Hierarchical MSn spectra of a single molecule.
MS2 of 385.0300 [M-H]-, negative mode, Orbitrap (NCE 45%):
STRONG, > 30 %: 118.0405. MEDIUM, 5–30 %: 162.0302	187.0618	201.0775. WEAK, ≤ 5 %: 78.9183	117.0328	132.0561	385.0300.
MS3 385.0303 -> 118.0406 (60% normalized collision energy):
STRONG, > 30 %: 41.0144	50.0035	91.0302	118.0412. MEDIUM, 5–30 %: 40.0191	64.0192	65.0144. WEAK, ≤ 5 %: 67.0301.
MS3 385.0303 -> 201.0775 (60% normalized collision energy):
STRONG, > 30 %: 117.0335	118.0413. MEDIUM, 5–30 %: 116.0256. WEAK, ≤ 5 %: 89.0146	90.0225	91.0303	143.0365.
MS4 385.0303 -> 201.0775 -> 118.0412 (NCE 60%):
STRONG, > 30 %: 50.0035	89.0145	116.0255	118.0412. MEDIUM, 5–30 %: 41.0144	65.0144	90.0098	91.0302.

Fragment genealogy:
C17H14BrN4O2- -(C11H10BrNO2)-> C6H4N3-
C17H14BrN4O2- -(C7H5BrO)-> C10H9N4O- -(C4H5NO)-> C6H4N3-
Q: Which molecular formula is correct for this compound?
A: C17H15BrN4O2
Q: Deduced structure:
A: O=C(c1ccc2[nH]cnc2n1)N1CCOC(c2ccc(Br)cc2)C1
